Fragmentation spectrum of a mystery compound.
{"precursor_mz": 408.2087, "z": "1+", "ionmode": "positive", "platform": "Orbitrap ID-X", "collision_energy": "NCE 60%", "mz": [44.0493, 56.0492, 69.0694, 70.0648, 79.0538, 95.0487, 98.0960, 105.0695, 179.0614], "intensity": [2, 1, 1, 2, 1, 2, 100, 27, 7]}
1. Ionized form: [M+H]+
2. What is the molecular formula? C24H26FN3O2
3. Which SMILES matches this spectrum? Cc1cccc(CC(=O)N2CCC(Cn3c(C)nc4cc(F)ccc4c3=O)CC2)c1
